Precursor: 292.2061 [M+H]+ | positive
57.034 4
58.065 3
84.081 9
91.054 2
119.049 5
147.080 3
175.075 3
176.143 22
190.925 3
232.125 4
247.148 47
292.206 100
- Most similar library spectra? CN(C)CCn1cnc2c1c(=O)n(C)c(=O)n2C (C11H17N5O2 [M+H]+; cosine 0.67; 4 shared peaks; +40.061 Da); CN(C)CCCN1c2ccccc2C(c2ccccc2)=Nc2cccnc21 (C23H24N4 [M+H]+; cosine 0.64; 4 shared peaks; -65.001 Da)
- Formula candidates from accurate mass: C21H25N (+0.4 ppm), C11H23F2N7 (+1.8 ppm), C13H29N3O2S (+2.7 ppm), C18H26FNO (-3.5 ppm)
- Formula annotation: C21H25N
- Formula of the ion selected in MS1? C21H26N+
- Assigned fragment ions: 247.148 C19H19+; 176.143 C12H18N+; 84.081 C5H10N+
- Any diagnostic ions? 58.065 = dimethyliminium
- What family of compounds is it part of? Anthracenes
- SMILES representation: CN(C)CCC=C1c2ccccc2C(C)(C)c2ccccc21
- Name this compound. Melitracen
- MS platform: Orbitrap ID-X
- Collision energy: NCE 20%
